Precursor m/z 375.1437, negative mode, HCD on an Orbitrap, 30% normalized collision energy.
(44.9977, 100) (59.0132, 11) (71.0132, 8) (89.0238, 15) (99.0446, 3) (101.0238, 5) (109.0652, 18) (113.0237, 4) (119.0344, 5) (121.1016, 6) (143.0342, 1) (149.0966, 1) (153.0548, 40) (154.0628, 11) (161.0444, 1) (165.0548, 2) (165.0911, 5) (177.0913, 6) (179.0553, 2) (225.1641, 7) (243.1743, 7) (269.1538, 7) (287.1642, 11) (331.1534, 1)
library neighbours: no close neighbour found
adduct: [M-H]-
candidate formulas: C17H16N10O (+0.3 ppm), C20H24O7 (-3.3 ppm), C15H28Cl2F2N2O2 (+3.7 ppm), C17H24F3N2O2P (-4.7 ppm); 50 CHNOPSFCl formulas within 5 ppm
formula: C20H24O7
fragments: 287.1642 C18H23O3-; 269.1538 C18H21O2-; 154.0628 C8H10O3-; 153.0548 C8H9O3-; 109.0652 C7H9O-; 71.0132 C3H3O2-; 59.0132 C2H3O2-; 44.9977 CHO2-
diagnostic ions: 59.0132 = acetate or sugar cross-ring ion
smiles: CC(=CC=CC1(C)OC(=O)C23CC=C(C(=O)O)CCC2(O)C1CC3)C(=O)O
name: Demethoxydeacetoxypseudolaric acid b
